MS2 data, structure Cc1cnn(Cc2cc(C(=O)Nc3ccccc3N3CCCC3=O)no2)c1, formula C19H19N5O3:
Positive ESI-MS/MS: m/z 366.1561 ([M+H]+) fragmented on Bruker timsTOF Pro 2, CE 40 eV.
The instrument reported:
s (above 30% of base peak): 147.0556	175.0870 | m (5-30%): 95.0606	119.0607	135.0556	159.0921	164.0823	203.0818
Ion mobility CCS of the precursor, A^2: 181.2
